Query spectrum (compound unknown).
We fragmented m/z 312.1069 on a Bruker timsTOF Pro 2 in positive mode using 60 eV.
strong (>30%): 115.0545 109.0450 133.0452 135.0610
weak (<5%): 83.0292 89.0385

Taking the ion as [M+H]+, the neutral mass is 312.1069 - 1.0073 = 311.0996 Da.
42 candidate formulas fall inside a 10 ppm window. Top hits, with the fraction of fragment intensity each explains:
C13H12F3N5O +0.7 ppm, 100%
C15H16ClF2N3 -1.5 ppm, 100%
C15H18FNO3S +1.5 ppm, 100%
C16H11F2N5 +4.4 ppm, 100%
While C15H18FNO3S and C16H11F2N5 explain an equal share of the peaks, the assignment goes to C15H18FNO3S (+1.5 ppm, RDBE 7).
Sub-formulas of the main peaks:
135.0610 C9H8F+, loss of C6H11NO3S
133.0452 C9H6F+, loss of C6H13NO3S
115.0545 C9H7+, loss of C6H12FNO3S
109.0450 C7H6F+, loss of C8H13NO3S; fluorobenzyl
Fragments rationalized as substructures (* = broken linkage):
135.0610 *C1(c2ccc(F)cc2)CC1
133.0452 *C1(c2ccc(F)cc2)CC1
115.0545 *c1ccc(C2(*)CC2)cc1
These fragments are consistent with N-[(1,1-dioxo-1lambda6-thiolan-3-yl)methyl]-1-(4-fluorophenyl)cyclopropane-1-carboxamide, C15H18FNO3S (O=C(NCC1CCS(=O)(=O)C1)C1(c2ccc(F)cc2)CC1).
